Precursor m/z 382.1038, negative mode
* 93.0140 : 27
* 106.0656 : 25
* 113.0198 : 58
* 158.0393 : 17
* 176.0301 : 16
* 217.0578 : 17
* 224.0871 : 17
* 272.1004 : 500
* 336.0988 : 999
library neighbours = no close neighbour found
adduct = [M+HCOO]-
neutral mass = 337.1060
candidate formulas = C16H17F2N3OS (-1.3 ppm), C12H24N3O2PS2 (+2.5 ppm), C19H13F2N3O (+8.7 ppm); 70 CHNOPSFCl formulas within 10 ppm
formula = C16H17F2N3OS
neutral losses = CH2O2 (formic acid from the adduct) to 336.0988
smiles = CS(=O)C1(CNc2ccc(-c3c(F)cccc3F)nn2)CCC1
instrument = Bruker timsTOF Pro 2
collision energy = 20/40/60 eV combined
ccs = 193.0
